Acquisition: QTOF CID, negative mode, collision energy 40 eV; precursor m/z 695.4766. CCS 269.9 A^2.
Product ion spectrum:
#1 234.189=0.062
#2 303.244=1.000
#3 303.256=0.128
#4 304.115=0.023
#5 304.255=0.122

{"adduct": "[2M-H]-", "formula": "C20H32N2O3", "rdbe": "6", "smiles": "CC(C(=O)O)C(=O)N1CCN(CCC23CC4CC(CC(C4)C2)C3)CC1", "name": "3-{4-[2-(adamantan-1-yl)ethyl]piperazin-1-yl}-2-methyl-3-oxopropanoic acid"}
